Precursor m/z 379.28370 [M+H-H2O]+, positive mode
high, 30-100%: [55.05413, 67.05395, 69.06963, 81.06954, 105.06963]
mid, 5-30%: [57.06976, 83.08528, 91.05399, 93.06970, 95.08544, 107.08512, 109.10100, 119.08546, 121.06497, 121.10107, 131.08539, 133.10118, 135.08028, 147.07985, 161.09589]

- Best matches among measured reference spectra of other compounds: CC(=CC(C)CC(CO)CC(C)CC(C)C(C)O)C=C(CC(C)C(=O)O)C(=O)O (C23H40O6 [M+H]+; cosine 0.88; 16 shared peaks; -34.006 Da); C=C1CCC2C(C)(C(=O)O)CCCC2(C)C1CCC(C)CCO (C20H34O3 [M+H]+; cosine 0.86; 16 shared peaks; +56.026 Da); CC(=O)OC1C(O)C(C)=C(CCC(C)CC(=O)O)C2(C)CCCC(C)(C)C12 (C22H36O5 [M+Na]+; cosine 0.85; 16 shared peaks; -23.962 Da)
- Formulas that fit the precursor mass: C18H41ClN4O3 (+0.7 ppm), C17H33FN10 (-1.0 ppm), C23H40O5 (-1.5 ppm), C24H44S2 (-3.7 ppm), C20H41FO6 (-4.4 ppm); 15 CHNOPSFCl formulas within 5 ppm
- Best-fit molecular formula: C23H40O5
- State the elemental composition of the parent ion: C23H39O4+
- Which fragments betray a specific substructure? 69.06963 = prenyl cation; 57.06976 = butyl cation
- Compound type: Diterpenoids
- In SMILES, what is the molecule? CCC(C)CC(C)CC(CO)CC(C)C=C(C)C=C(CC(C)C(=O)O)C(=O)O
- Common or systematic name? Radiclonic acid
- Instrument: Orbitrap ID-X
- Energy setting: 60% (normalized)
